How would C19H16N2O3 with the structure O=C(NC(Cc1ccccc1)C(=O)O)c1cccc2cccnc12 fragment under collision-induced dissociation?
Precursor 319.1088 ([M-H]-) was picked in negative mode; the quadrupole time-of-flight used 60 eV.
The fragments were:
over 30%: 116.050 [C8H6N-],118.066 [C8H8N-] | 5 to 30%: 91.055 [C7H7-],101.039 [C8H5-],128.050 [C9H6N-],183.057 [C11H7N2O-] | up to 5%: 168.043
